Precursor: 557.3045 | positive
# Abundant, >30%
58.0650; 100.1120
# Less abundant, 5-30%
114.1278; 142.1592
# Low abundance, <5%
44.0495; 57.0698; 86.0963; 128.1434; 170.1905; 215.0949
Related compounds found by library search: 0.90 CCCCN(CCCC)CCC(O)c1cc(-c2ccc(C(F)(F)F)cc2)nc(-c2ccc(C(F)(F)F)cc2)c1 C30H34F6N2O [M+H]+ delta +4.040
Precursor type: [M+H]+
Exact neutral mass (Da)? 556.2971
Give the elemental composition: C31H44N2O5S
What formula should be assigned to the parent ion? C31H45N2O5S+
Annotate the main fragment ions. 142.1592 C9H20N+; 128.1434 C8H18N+; 114.1278 C7H16N+; 100.1120 C6H14N+; 86.0963 C5H12N+
Which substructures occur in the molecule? ketone; tertiary amine; aniline nitrogen; sulfonamide; benzene ring; furan
What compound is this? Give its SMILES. CCCCc1oc2ccc(NS(C)(=O)=O)cc2c1C(=O)c1ccc(OCCCN(CCCC)CCCC)cc1
State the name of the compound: Dronedarone
Instrument: Orbitrap ID-X
Energy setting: NCE 60%
